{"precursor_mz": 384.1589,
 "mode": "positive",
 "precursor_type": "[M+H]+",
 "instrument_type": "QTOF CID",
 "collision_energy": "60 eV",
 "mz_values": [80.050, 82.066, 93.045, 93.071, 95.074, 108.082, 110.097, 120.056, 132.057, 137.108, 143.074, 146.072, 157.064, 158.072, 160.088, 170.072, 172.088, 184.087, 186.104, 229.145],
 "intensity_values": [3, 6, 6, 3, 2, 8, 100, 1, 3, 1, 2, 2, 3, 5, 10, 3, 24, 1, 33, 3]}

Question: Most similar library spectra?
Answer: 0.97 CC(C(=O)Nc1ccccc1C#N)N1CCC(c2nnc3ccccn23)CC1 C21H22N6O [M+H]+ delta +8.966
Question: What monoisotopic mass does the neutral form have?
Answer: 383.1513
Question: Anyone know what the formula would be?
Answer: C20H22ClN5O
Question: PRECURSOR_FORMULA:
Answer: C20H23ClN5O+
Question: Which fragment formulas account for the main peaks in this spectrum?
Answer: 110.097 C7H12N+, 108.082 C7H10N+, 82.066 C5H8N+
Question: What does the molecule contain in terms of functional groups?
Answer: amide, tertiary amine, benzene ring, pyridine, piperidine, aryl chloride
Question: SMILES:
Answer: CC(C(=O)Nc1ccc(Cl)cc1)N1CCC(c2nnc3ccccn23)CC1
